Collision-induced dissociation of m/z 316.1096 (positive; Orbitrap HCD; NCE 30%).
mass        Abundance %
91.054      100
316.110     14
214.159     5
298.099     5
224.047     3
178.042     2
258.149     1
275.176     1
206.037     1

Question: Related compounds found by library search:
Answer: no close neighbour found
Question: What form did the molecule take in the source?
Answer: [M+H]+
Question: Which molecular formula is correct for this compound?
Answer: C18H18ClNO2
Question: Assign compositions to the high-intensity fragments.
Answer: 298.099 C18H17ClNO+, 224.047 C11H11ClNO2+, 91.054 C7H7+
Question: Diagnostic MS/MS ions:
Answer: 91.054 = benzyl/tropylium
Question: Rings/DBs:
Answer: 10
Question: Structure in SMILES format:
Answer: O=C(O)C1CN(Cc2ccccc2)CC1c1ccc(Cl)cc1
